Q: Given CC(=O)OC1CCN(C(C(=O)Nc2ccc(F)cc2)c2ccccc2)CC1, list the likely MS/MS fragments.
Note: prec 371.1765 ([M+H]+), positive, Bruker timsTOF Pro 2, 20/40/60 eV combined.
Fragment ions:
91.054:25 C7H7+;122.041:48 C7H5FN+;150.036:74 C8H5FNO+;172.113:44;200.088:74 C13H11FN+;232.134:75;311.156:23 C19H20FN2O+;371.177:100 C21H24FN2O3+
Ion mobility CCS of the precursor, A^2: 195.1
